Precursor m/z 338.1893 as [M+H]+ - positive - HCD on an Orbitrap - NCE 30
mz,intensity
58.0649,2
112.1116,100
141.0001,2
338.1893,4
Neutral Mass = 337.1824
Formula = C17H27N3O2S
Rdbe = 6
Smiles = COc1ccsc1C(=O)N1CCN(CC2CCCCN2C)CC1
